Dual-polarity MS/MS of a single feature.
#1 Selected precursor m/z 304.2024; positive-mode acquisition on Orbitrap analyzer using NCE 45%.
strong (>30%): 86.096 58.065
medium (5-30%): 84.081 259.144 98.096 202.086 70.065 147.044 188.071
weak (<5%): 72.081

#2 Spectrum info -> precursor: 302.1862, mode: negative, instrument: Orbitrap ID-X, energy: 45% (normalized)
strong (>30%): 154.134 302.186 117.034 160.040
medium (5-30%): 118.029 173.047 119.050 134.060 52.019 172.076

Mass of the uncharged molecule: 303.1951 from 304.2024 as [M+H]+, 303.1935 from 302.1862 as [M-H]-.
1. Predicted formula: C17H25N3O2
2. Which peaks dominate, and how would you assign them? from the [M-H]- precursor, 173.047 C10H7NO2-, 160.040 C9H6NO2-, 134.060 C8H8NO-, 119.050 C8H7O-, 117.034 C8H5O-
3. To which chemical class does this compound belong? Phenylpropanoids and polyketides > Coumarins and derivatives
4. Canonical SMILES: CN(C)CCCNCCCNc1cc(=O)oc2ccccc12
5. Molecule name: 4-[(3-{[3-(dimethylamino)propyl]amino}propyl)amino]-2H-chromen-2-one
